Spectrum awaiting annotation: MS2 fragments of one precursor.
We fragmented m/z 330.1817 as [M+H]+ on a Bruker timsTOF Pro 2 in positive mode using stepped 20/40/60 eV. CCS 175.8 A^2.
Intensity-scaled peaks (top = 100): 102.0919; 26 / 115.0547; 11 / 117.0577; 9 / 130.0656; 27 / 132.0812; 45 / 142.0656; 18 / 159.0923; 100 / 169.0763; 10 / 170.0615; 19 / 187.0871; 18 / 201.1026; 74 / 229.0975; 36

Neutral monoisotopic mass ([M+H]+): 330.1817 - 1.0073 = 329.1744 Da
35 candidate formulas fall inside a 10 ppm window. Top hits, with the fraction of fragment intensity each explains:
C9H25FN7O3P +1.1 ppm, 75%
C18H23N3O3 +1.5 ppm, 95%
C11H20FN9O2 +6.1 ppm, 88%
C14H19N9O +9.6 ppm, 86%
The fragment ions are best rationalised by C18H23N3O3 (delta +1.5 ppm, RDBE 9).
Explained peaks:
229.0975 C13H13N2O2+, loss of C5H11NO
201.1026 C12H13N2O+, loss of C6H11NO2
187.0871 C11H11N2O+, loss of C7H13NO2
170.0615 C11H8NO+, loss of C7H16N2O2
159.0923 C10H11N2+, loss of C8H13NO3; tryptophan immonium
142.0656 C10H8N+, loss of C8H16N2O3
132.0812 C9H10N+, loss of C9H14N2O3
130.0656 C9H8N+, loss of C9H16N2O3; indolylmethyl (quinolinium)
102.0919 C5H12NO+, loss of C13H12N2O2
Bond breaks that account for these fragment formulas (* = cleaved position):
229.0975 *C(=O)C(Cc1c[nH]c2ccccc12)NC(C)=O
201.1026 *C(Cc1c[nH]c2ccccc12)NC(C)=O
170.0615 *C(=O)C(*)Cc1c[nH]c2ccccc12
159.0923 *NC(*)Cc1c[nH]c2ccccc12
So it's C(NC(=O)C(Cc1c[nH]c2ccccc12)NC(C)=O)C1CCOC1, which fits C18H23N3O3.
